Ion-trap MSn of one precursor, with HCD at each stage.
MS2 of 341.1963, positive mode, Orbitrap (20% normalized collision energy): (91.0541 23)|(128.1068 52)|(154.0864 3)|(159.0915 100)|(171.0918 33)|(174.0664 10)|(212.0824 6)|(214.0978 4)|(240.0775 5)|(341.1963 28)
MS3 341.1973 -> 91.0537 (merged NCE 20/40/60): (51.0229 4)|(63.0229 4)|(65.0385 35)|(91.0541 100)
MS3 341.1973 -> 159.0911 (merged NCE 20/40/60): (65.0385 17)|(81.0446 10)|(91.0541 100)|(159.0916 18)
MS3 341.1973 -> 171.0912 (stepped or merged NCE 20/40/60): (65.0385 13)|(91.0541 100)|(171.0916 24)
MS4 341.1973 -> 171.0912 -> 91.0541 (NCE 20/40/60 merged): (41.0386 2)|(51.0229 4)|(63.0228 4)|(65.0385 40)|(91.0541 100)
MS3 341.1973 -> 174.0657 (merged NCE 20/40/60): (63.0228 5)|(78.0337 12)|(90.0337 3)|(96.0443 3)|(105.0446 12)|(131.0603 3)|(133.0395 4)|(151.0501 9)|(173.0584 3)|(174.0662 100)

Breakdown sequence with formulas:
C19H25N4O2+ -(C12H18N4O2)-> C7H7+
C19H25N4O2+ -(C9H14N2O2)-> C10H11N2+
C19H25N4O2+ -(C8H14N2O2)-> C11H11N2+ -(C4H4N2)-> C7H7+
C19H25N4O2+ -(C10H17NO)-> C9H8N3O+
{"adduct": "[M+H]+", "formula": "C19H24N4O2", "name": "N-[(1-benzyl-1H-pyrazol-4-yl)methyl]-5-oxa-8-azaspiro[2.6]nonane-8-carboxamide", "smiles": "O=C(NCc1cnn(Cc2ccccc2)c1)N1CCOCC2(CC2)C1"}
